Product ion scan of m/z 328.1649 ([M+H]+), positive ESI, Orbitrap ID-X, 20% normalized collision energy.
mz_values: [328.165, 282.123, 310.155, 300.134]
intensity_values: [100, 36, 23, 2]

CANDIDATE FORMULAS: C10H25N5O5S (-0.1 ppm), C14H25F3NO2P (+0.4 ppm), C18H21N3O3 (-2.0 ppm), C10H23ClFN7O2 (-2.9 ppm), C11H21N9OS (-4.1 ppm); 18 CHNOPSFCl formulas within 5 ppm
FORMULA: C18H21N3O3
NEUTRAL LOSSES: H2O (water) to 310.155; C2H6O (ethanol) to 282.123
GROUPS: amide; benzene ring; pyrimidine
SMILES: CCOc1ccccc1NC(=O)c1cc(C2CCOCC2)ncn1
